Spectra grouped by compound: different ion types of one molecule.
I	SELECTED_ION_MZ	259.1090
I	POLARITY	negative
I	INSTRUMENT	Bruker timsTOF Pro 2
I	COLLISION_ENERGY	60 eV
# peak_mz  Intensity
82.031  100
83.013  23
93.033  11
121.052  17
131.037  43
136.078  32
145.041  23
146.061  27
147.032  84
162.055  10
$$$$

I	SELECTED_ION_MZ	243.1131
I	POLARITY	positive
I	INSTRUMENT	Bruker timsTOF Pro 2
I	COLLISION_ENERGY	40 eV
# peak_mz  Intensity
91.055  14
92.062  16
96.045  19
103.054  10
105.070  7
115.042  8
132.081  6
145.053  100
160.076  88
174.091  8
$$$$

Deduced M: 260.1163 from 259.1090 as [M-H]-; 260.1164 from 243.1131 as [M+H-H2O]+.
formula	C14H16N2O3
fragments	from the [M+H-H2O]+ precursor, 160.076 C10H10NO+, 145.053 C9H7NO+, 96.045 C5H6NO+, 92.062 C7H8+, 91.055 C7H7+
name	N-(5-ethyl-2-hydroxyphenyl)-2-(5-methyl-1,2-oxazol-3-yl)acetamide
smiles	CCc1ccc(O)c(NC(=O)Cc2cc(C)on2)c1
